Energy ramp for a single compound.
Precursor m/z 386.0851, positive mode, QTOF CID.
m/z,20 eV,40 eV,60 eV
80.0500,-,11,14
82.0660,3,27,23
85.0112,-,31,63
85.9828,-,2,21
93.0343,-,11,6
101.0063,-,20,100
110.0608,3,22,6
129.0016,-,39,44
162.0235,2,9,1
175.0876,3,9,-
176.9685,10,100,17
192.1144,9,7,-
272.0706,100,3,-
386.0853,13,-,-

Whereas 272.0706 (C10H14N3O4S+) is the most intense fragment under gentle conditions, 101.0063 (C4H5OS+) prevails under harsh ones.
adduct	[M+H]+
formula	C15H19N3O5S2
smiles	COc1ccsc1S(=O)(=O)NCC1CCC(c2nc(C3CC3)no2)O1
